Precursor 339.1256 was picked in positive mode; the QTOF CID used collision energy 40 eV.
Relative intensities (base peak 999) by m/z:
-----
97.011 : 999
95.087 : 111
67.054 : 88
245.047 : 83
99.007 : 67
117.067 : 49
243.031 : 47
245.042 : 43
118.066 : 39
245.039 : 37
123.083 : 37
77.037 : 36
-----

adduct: [M+Na]+
precursor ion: C16H20N4NaOS+
fragments: 97.011 C5H5S+, 95.087 C7H11+, 67.054 C5H7+
formula: C16H20N4OS
smiles: CN(C(=O)c1cn(Cc2cccs2)nn1)C(C1CC1)C1CC1
